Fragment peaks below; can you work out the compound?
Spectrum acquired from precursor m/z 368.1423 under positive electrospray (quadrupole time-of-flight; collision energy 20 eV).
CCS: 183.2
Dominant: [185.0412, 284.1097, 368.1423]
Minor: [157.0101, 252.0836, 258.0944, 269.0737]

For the [M+H]+ case the neutral comes to 368.1423 - 1.0073 = 367.1350 Da.
Entry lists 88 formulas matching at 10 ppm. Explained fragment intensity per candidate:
C12H17N9O5 -0.7 ppm, 100%
C17H19F2N3O4 +1.8 ppm, 100%
C11H21N5O9 +3.0 ppm, 100%
Coverage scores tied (C17H19F2N3O4, C12H17N9O5); formula set to C17H19F2N3O4 (+1.8 ppm, RDBE 9).
What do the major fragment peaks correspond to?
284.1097 C14H16F2NO3+, loss of C3H4N2O
185.0412 C9H7F2O2+, loss of C8H13N3O2
Fragment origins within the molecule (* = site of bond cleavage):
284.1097 *C1CC(OC)CN1C(=O)c1c(F)ccc(OCC)c1F
185.0412 *C(=O)c1c(F)ccc(OCC)c1F
Verdict: CCOc1ccc(F)c(C(=O)N2CC(OC)CC2c2nnc(C)o2)c1F (formula C17H19F2N3O4).
